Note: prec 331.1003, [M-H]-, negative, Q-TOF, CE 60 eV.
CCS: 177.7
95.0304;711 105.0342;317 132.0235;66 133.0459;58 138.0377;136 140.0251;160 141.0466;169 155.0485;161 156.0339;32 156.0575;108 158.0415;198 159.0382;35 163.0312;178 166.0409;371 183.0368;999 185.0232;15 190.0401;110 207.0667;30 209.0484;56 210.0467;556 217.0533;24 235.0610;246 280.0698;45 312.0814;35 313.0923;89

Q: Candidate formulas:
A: C19H13FN4O (+0.7 ppm), C12H23Cl2FN2O3 (+1.8 ppm), C9H19F3N6S2 (+3.3 ppm), C20H22Cl2 (-6.9 ppm); 77 CHNOPSFCl formulas within 10 ppm
Q: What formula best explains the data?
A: C19H13FN4O
Q: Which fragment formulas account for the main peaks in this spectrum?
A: 235.0610 C13H7N4O-; 105.0342 C7H5O-; 95.0304 C6H4F-
Q: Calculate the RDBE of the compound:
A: 15
Q: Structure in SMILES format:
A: n1cccn2c(NC(=O)c3ccc(F)cc3)c(-c3ccccc3)nc12
